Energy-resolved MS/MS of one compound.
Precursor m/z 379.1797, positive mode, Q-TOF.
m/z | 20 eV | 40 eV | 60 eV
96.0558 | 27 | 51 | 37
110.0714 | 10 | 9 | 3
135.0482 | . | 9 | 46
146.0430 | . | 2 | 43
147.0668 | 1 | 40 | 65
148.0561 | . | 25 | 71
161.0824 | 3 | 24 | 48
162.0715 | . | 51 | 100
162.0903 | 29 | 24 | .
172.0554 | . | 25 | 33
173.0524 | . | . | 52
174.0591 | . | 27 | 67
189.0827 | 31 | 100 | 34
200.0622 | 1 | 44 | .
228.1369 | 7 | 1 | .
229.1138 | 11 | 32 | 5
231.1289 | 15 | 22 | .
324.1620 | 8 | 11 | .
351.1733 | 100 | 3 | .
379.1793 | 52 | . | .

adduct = [M+H]+
fragments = 231.1289 C14H16FN2+, 229.1138 C14H14FN2+, 200.0622 C11H7FN3+, 189.0827 C11H10FN2+, 174.0591 C10H7FN2+, 173.0524 C10H6FN2+, 172.0554 C11H7FN+
formula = C19H19FN8
smiles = CC1(C)Cc2c(cnn2-c2ccc(F)cc2)CN(c2nccn3nnnc23)C1
